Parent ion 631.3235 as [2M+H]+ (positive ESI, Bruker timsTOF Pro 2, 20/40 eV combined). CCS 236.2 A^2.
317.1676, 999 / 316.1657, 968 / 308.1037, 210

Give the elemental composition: C17H21N3O3. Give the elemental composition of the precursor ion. C34H43N6O6+. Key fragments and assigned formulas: 316.1657 C17H22N3O3+. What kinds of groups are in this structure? alcohol, urea, benzene ring, piperidine. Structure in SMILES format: Cc1noc(-c2ccccc2)c1NC(=O)N1CC(C)CC(O)C1. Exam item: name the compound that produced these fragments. rac-(3R,5S)-3-hydroxy-5-methyl-N-(3-methyl-5-phenyl-1,2-oxazol-4-yl)piperidine-1-carboxamide.
